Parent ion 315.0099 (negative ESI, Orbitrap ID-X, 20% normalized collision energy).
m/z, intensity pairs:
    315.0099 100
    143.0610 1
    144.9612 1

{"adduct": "[M-H]-", "candidate_formulas": "C12H13O6PS (+0.4 ppm), C16H10Cl2N2O (+0.5 ppm), C8H13ClF4O4S (+4.0 ppm), C14H5F5O3 (+4.1 ppm), C12H2F2N6O3 (+4.8 ppm); 48 CHNOPSFCl formulas within 5 ppm", "formula": "C16H10Cl2N2O", "precursor_ion": "C16H9Cl2N2O-", "groups": "amide; benzene ring; pyridine; aryl chloride", "smiles": "O=C(Nc1cnc2ccccc2c1)c1ccc(Cl)c(Cl)c1"}
